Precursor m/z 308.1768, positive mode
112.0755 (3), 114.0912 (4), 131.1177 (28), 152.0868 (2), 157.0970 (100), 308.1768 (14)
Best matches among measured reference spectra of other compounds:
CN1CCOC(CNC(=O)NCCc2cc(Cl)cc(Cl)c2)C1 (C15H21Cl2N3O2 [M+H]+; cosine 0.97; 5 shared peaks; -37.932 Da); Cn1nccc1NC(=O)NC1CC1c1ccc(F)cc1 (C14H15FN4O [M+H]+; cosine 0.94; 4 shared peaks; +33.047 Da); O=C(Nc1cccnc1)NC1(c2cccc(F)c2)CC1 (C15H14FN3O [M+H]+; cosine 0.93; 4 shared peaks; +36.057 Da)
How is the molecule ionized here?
[M+H]+
Molecule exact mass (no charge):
307.1696
Which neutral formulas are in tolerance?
C16H22FN3O2 (-0.3 ppm), C9H22FN9S (-2.5 ppm), C19H21N3O (+3.5 ppm); 9 CHNOPSFCl formulas within 5 ppm
Deduce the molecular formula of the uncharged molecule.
C16H22FN3O2
Identify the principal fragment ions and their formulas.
157.0970 C7H13N2O2+, 131.1177 C6H15N2O+, 114.0912 C6H12NO+
Neutral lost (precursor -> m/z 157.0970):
C9H10FN
Propose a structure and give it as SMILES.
CN1CCOC(CNC(=O)NC2CC2c2cccc(F)c2)C1
MS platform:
Orbitrap ID-X
Which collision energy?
NCE 20%
